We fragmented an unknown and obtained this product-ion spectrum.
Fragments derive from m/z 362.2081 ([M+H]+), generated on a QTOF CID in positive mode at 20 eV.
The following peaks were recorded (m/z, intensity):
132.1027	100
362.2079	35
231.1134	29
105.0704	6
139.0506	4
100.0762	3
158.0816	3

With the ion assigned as [M+H]+, the free molecule has mass 362.2081 - 1.0073 = 361.2008.
37 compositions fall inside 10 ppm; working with C19H27N3O4 (+1.8 ppm; RDBE 8).
Reading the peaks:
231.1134 C13H15N2O2+, loss of C6H13NO2
139.0506 C6H7N2O2+, loss of C13H21NO2
132.1027 C6H14NO2+, loss of C13H14N2O2
105.0704 C8H9+, loss of C11H19N3O4
100.0762 C5H10NO+, loss of C14H18N2O3
Output: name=(3R,4S)-3,4-dimethoxy-N-{1-[(4-methylphenyl)methyl]-2-oxopyrrolidin-3-yl}pyrrolidine-1-carboxamide; formula=C19H27N3O4; smiles=c1cc(CN2CCC(NC(=O)N3CC(OC)C(OC)C3)C2=O)ccc1C
